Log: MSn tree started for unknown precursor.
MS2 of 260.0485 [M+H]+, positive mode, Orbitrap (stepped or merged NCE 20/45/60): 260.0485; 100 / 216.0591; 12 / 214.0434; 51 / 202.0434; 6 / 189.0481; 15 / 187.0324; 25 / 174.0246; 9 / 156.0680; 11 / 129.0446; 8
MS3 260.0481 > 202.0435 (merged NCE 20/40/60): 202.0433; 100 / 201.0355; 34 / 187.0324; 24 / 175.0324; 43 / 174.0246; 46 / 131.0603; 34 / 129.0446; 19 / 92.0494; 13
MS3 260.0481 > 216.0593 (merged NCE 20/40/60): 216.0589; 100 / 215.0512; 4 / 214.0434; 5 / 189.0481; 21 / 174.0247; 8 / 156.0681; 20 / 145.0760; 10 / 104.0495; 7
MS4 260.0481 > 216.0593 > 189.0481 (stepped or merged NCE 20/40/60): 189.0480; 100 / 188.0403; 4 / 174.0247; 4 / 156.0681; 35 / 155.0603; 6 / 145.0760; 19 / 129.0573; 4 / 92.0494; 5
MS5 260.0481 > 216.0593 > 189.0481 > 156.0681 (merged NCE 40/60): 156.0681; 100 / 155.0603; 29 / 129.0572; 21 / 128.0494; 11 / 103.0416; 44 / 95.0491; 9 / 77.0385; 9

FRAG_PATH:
C12H10N3O2S+ -(C2H2O2)-> C10H8N3S+
C12H10N3O2S+ -(CO2)-> C11H10N3S+ -(CHN)-> C10H9N2S+ -(HS)-> C10H8N2+
Formula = C12H9N3O2S
Name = [2-(1,3-thiazol-4-yl)-1H-benzimidazol-1-yl]acetic acid
Smiles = O=C([O-])C[n+]1c(-c2cscn2)[nH]c2ccccc21
